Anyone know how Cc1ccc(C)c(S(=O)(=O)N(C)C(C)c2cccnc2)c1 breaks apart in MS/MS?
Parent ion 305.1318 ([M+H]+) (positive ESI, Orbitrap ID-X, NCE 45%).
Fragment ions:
**abundant (over 30%)** 121.076
**less abundant (5 to 30%)** 58.065 106.065 107.073 108.080
**low abundance (up to 5%)** 80.049 135.091
